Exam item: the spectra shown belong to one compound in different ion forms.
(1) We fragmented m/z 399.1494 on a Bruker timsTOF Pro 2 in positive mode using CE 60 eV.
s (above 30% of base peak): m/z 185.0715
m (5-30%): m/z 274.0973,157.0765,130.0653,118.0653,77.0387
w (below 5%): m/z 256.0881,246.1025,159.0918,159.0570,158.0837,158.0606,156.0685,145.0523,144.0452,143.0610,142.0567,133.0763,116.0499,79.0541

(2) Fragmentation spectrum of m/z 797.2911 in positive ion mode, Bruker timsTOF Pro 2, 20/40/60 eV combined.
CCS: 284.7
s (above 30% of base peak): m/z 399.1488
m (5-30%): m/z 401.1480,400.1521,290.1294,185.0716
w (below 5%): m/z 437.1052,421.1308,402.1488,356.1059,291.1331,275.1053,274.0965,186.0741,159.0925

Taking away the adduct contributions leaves 398.1421 from 399.1494 as [M+H]+, 398.1419 from 797.2911 as [2M+H]+.
{"formula": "C20H22N4O3S", "fragments": "from the [M+H]+ precursor, 274.0973 C17H12N3O+; 185.0715 C11H9N2O+; 157.0765 C10H9N2+; 118.0653 C8H8N+; 77.0387 C6H5+", "smiles": "Cc1ccc(NC(=O)c2cnn(-c3ccccc3)c2C)cc1S(=O)(=O)N(C)C"}
